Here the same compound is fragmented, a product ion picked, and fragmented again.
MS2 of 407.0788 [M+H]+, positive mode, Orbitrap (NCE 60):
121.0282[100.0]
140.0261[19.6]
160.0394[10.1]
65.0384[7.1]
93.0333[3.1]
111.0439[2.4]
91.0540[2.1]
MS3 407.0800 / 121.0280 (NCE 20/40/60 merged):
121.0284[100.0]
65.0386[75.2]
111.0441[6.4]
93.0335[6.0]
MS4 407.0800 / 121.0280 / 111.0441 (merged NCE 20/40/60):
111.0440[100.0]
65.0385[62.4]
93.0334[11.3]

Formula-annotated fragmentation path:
C22H16ClN2O4+, minus C15H11ClN2O2 gives C7H5O2+
Formula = C22H15ClN2O4
Class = Benzene and substituted derivatives / Anilides
Smiles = O=C(Nc1ccc(Cl)cc1CN1C(=O)c2ccccc2C1=O)c1ccccc1O
Name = CPPHA
